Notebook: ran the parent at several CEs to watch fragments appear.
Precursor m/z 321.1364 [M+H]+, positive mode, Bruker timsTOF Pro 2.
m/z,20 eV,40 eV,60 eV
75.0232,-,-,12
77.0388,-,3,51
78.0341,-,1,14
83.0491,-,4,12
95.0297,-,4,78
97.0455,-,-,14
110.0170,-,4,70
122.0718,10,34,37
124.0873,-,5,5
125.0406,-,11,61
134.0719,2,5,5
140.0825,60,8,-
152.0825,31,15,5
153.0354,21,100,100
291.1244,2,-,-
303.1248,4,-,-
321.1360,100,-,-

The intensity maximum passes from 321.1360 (C15H18FN4O3+) at low energy to 153.0354 (C8H6FO2+) at high energy.
1. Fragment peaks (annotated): 153.0354 C8H6FO2+; 125.0406 C7H6FO+; 122.0718 C6H8N3+; 97.0455 C6H6F+; 95.0297 C6H4F+; 83.0491 C5H7O+; 78.0341 C5H4N+; 77.0388 C6H5+
2. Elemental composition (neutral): C15H17FN4O3
3. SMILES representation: COc1cccc(C(=O)NCC2CCOC2c2ncn[nH]2)c1F
